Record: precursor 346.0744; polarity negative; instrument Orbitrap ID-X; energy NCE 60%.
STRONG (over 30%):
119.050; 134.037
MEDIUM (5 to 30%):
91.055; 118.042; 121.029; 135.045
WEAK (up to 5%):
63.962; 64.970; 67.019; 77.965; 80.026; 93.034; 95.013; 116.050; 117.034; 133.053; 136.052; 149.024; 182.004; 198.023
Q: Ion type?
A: [M-H]-
Q: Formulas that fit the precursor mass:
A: C9H12F2N9O2P (-0.8 ppm), C21H9N5O (+2.8 ppm), C17H17NO5S (-3.1 ppm), C21H17NS2 (+4.1 ppm); 44 CHNOPSFCl formulas within 5 ppm
Q: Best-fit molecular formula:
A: C17H17NO5S
Q: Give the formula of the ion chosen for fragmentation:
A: C17H16NO5S-
Q: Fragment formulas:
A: 134.037 C8H6O2-, 119.050 C8H7O-, 118.042 C8H6O-
Q: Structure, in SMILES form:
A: O=C(O)c1cccc(CCNS(=O)(=O)c2ccc3c(c2)CCO3)c1
Q: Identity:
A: 3-[2-(2,3-dihydro-1-benzofuran-5-sulfonamido)ethyl]benzoic acid
